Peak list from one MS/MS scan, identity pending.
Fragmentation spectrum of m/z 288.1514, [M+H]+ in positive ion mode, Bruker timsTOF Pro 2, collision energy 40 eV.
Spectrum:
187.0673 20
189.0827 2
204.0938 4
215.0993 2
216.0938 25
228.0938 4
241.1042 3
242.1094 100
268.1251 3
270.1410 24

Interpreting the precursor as [M+H]+ gives M = 288.1514 - 1.0073, i.e. 287.1441 Da.
At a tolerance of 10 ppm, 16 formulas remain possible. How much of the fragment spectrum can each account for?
C16H18FN3O +2.6 ppm, 96%
C8H22FN5O3S +4.8 ppm, 75%
C9H15F2N9 +7.9 ppm, 83%
C11H21N5O2S +8.8 ppm, 72%
No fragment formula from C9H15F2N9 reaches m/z 270.1410, yet C16H18FN3O explains it as C16H17FN3+.
Result: C16H18FN3O explains the most MS/MS signal at +2.6 ppm, RDBE 9.
Which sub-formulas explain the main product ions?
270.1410 C16H17FN3+, loss of water (H2O)
242.1094 C14H13FN3+, loss of C2H6O
228.0938 C13H11FN3+, loss of C3H8O
216.0938 C12H11FN3+, loss of C4H8O
204.0938 C11H11FN3+, loss of C5H8O
187.0673 C11H8FN2+, loss of C5H11NO
Fragments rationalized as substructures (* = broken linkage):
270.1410 *C1CCCN(c2ncc(-c3cccc(C)c3F)cn2)C1
204.0938 *N(*)c1ncc(-c2cccc(C)c2F)cn1
187.0673 *c1ncc(-c2cccc(C)c2F)cn1
Top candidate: 1-[5-(2-fluoro-3-methylphenyl)pyrimidin-2-yl]piperidin-3-ol, C16H18FN3O, SMILES Cc1cccc(-c2cnc(N3CCCC(O)C3)nc2)c1F
